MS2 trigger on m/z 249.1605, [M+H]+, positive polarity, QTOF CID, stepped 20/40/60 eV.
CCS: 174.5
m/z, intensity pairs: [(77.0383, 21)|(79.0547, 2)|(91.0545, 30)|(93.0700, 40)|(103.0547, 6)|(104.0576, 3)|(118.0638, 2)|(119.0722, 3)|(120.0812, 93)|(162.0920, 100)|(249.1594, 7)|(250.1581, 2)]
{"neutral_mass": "248.1525", "precursor_ion": "C14H21N2O2+", "formula": "C14H20N2O2", "smiles": "CC(=O)NCc1ccc(CN2CCOCC2)cc1"}
